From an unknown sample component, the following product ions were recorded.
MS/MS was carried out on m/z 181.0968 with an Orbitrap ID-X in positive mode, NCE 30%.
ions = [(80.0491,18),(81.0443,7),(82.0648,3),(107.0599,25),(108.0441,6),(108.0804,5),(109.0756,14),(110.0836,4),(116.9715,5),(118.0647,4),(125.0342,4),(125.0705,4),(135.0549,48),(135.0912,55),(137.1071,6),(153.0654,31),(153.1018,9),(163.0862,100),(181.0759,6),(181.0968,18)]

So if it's [M+H]+, the molecule itself is 181.0968 - 1.0073 = 180.0895 Da.
Within 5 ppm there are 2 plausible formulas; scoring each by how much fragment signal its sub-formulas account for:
C9H12N2O2 -2.0 ppm, 99%
C4H13ClN6 +2.8 ppm, 0%
Alternative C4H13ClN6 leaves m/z 163.0862 unexplained; C9H12N2O2 annotates it as C9H11N2O+.
Of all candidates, C9H12N2O2 explains the product ions best (-2.0 ppm, RDBE 5).
Main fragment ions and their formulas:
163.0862 C9H11N2O+, loss of water (H2O)
153.0654 C7H9N2O2+, loss of ethylene (C2H4)
135.0912 C8H11N2+, loss of formic acid (or H2O + CO) (CH2O2)
135.0549 C7H7N2O+, loss of C2H6O
107.0599 C6H7N2+, loss of C3H6O2
Suggested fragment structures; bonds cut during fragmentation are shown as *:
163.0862 *C(=O)c1cn(CC)nc1C1CC1
153.0654 *n1cc(C(=O)O)c(C2CC2)n1
135.0912 *c1cn(CC)nc1C1CC1
135.0549 *C(=O)c1cn(*)nc1C1CC1
Correct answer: CCn1cc(C(=O)O)c(C2CC2)n1 with formula C9H12N2O2
